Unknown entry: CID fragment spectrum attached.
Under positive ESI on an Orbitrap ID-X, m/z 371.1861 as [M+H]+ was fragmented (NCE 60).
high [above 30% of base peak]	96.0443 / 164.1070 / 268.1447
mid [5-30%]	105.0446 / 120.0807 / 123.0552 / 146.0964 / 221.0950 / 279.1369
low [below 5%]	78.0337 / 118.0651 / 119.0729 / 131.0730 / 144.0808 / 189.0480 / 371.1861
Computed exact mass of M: 370.1794
Which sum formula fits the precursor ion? C23H23N4O+
Which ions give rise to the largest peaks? 164.1070 C10H14NO+, 146.0964 C10H12N+, 120.0807 C8H10N+
The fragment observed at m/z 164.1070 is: C10H14NO+
If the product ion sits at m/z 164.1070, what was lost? C13H9N3
Neutral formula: C23H22N4O
Count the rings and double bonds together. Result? 15
Structural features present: aniline nitrogen; benzene ring; pyridine; morpholine; imidazole
Structure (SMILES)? c1ccc(Nc2c(-c3ccc(N4CCOCC4)cc3)nc3ccccn23)cc1
